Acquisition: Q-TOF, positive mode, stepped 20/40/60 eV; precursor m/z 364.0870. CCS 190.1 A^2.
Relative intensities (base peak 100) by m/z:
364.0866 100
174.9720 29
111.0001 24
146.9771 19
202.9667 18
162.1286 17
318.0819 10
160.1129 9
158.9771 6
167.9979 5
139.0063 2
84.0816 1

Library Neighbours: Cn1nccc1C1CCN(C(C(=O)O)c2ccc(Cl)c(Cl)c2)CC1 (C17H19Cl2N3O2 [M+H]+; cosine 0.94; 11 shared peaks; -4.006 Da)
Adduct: [M+H]+
Candidate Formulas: C19H19Cl2NO2 (+1.2 ppm), C10H18FNO12 (-4.4 ppm), C17H18Cl2F3N (+7.9 ppm), C13H18ClN3O7 (-9.9 ppm); 117 CHNOPSFCl formulas within 10 ppm
Formula: C19H19Cl2NO2
Smiles: c1cc(Cl)c(Cl)cc1C(C(=O)O)N1CCC(c2ccccc2)CC1
